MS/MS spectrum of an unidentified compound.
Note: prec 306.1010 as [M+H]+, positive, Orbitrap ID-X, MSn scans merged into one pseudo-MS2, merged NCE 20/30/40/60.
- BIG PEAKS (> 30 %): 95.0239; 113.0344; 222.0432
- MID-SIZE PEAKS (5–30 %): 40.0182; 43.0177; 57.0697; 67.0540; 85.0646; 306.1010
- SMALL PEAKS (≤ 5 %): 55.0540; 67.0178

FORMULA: C15H16ClN3O2
SMILES: O=C(Nc1cccc(Cl)c1)c1ccnn1C1CCOCC1
